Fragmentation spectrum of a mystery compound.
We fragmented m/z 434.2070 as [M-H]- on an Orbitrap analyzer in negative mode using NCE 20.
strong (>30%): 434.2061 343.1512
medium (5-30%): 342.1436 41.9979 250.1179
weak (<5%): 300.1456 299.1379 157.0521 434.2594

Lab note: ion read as [M-H]-, so M = 434.2070 + 1.0073 = 435.2143 Da.
Note: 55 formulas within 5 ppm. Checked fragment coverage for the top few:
C13H29F4N9OS -2.1 ppm, 100%
C15H27F2N9O4 -2.6 ppm, 100%
C23H31F2N3OS -3.0 ppm, 100%
C25H29N3O4 -3.5 ppm, 100%
Result: C25H29N3O4 (-3.5 ppm, RDBE 13). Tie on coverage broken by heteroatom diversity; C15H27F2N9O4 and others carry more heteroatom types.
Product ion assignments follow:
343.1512 C18H21N3O4-, loss of C7H7
342.1436 C18H20N3O4-, loss of toluene (C7H8)
250.1179 C12H16N3O3-, loss of C13H12O
41.9979 CNO-, loss of C24H28N2O3; cyanate
Which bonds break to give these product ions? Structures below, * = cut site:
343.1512 *Oc1ccc(C2NC(=O)NC3=C2C(=O)N(CCCOC(C)C)C3)cc1
342.1436 *Oc1ccc(C2NC(=O)NC3=C2C(=O)N(CCCOC(C)C)C3)cc1
250.1179 *C1NC(=O)NC2=C1C(=O)N(CCCOC(C)C)C2
Result: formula C25H29N3O4, SMILES CC(C)OCCCN1CC2=C(C1=O)C(c1ccc(OCc3ccccc3)cc1)NC(=O)N2
